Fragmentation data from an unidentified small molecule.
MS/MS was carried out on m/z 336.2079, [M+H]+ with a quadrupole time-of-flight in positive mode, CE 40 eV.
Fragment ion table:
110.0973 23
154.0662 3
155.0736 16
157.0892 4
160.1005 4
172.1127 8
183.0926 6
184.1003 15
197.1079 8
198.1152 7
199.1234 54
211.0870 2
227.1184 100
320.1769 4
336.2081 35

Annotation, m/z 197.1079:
C13H13N2+
Which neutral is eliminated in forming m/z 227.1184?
C7H11N
Neutral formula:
C21H25N3O
Rings/DBs:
11
Groups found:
amide; aniline nitrogen; benzene ring; pyridine; piperidine
2D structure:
CN(C)c1ccc(-c2cncc(C(=O)N3CCCC4(CC4)C3)c2)cc1
So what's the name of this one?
4-(5-{5-azaspiro[2.5]octane-5-carbonyl}pyridin-3-yl)-N,N-dimethylaniline
